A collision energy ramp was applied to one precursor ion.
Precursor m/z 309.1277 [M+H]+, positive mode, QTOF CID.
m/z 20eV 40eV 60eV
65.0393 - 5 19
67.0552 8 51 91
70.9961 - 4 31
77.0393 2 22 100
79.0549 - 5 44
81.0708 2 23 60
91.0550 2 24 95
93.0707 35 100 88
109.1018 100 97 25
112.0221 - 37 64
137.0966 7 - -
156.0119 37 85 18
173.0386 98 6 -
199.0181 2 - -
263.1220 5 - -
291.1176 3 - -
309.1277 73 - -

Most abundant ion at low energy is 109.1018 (C8H13+); at high energy it is 77.0393 (C6H5+).
{"formula": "C15H20N2O3S", "smiles": "C1(C(=O)NCc2nc(CC(=O)O)cs2)CC2CC2CC1C"}
